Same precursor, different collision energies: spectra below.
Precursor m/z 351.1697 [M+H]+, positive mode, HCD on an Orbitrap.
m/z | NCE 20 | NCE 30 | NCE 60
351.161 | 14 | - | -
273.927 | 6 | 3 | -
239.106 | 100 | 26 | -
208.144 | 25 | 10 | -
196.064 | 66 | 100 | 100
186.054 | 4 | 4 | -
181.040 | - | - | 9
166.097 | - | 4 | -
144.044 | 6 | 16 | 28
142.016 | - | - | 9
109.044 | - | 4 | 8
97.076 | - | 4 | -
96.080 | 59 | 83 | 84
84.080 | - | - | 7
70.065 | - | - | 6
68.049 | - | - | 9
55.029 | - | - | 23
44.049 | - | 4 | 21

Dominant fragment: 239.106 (C11H16ClN4+) at low energy, 196.064 (C9H11ClN3+) at high energy.
{"fragments": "239.106 C11H16ClN4+; 208.144 C11H18N3O+; 196.064 C9H11ClN3+; 96.080 C6H10N+; 55.029 C2H3N2+; 44.049 C2H6N+", "formula": "C16H23ClN6O", "smiles": "CC(C)c1noc(CN2CCC(N(C)c3ncc(Cl)cn3)CC2)n1"}
